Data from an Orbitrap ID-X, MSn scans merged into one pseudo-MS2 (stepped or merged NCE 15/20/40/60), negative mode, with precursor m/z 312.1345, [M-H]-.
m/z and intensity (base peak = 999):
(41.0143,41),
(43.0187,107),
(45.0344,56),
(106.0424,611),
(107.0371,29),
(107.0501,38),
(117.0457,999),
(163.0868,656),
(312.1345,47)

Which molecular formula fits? C17H19N3O3
Substructures: methoxy, urea, benzene ring
Name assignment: (2E)-2-(2-ethoxybenzylidene)-N-(4-methoxyphenyl)hydrazinecarboxamide
Elucidated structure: CCOc1ccccc1C=NNC(=O)Nc1ccc(OC)cc1
